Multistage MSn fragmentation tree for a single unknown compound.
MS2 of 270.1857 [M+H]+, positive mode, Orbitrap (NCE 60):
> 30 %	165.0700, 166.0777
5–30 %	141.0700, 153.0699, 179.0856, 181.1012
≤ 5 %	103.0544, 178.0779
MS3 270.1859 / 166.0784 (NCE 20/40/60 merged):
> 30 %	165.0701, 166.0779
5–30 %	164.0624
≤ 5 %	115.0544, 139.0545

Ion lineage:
C18H24NO+, minus C5H14NO gives C13H10+
Elemental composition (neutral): C18H23NO. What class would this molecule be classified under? Benzene and substituted derivatives / Diphenylmethanes. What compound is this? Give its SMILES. N(C)(C)CCOC(c1ccccc1)c1ccccc1C. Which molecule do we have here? Lopac-O-3752.
